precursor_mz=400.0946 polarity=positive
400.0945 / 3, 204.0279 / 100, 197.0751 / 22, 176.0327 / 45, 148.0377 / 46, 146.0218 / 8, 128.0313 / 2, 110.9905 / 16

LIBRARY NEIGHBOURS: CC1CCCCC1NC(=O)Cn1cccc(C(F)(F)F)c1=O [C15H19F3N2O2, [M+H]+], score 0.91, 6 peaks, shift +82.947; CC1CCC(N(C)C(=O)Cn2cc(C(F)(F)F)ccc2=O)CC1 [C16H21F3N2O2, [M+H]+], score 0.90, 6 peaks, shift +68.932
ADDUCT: [M+H]+
FORMULA: C17H16F3N3O3S
SMILES: O=C(Cn1cc(C(F)(F)F)ccc1=O)N1CCN(C(=O)c2cccs2)CC1
INSTRUMENT: Bruker timsTOF Pro 2
COLLISION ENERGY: stepped 20/40/60 eV
CCS: 179.2
